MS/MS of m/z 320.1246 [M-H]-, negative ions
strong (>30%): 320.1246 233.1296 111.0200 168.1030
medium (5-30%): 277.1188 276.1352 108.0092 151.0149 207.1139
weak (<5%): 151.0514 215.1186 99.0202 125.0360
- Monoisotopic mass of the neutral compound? 321.1325
- What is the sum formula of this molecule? C15H19N3O5
- Label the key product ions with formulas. 276.1352 C14H18N3O3-; 168.1030 C9H14NO2-; 151.0149 C6H3N2O3-; 111.0200 C4H3N2O2-; 108.0092 C5H2NO2-
- Which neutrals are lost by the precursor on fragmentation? CO2 (carbon dioxide) to 276.1352
- Can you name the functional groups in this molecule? carboxylic acid, amide, pyrrolidine, pyrimidine
- What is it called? 1-[2-(2,4-dioxo-1,2,3,4-tetrahydropyrimidin-1-yl)acetyl]-octahydro-1H-indole-2-carboxylic acid
- Can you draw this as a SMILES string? O=C(O)C1CC2CCCCC2N1C(=O)Cn1ccc(=O)[nH]c1=O
- Which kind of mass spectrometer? Bruker timsTOF Pro 2
- CE: 20/40/60 eV combined
- Collision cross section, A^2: 175.8
